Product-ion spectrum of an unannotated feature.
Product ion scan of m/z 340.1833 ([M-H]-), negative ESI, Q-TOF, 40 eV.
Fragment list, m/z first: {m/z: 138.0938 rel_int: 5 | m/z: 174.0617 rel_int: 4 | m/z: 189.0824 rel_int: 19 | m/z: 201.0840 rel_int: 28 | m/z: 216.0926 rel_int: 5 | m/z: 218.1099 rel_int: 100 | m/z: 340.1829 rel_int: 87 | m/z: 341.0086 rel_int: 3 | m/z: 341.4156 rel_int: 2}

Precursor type [M-H]-; M(neutral) = 340.1833 + 1.0073 = 341.1906 Da.
Accurate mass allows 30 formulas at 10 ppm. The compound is C20H24FN3O (+0.7 ppm, 10 rings plus double bonds).
With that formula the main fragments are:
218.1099 C12H13FN3-, loss of C8H10O
201.0840 C12H10FN2-, loss of C8H13NO
189.0824 C11H10FN2-, loss of C9H13NO
174.0617 C10H7FN2-, loss of C10H16NO
138.0938 C8H12NO-, loss of C12H11FN2
Formula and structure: C20H24FN3O; c1(F)cccc2[nH]c(C3CCN(C(=O)C4C5CCCCC54)CC3)nc12
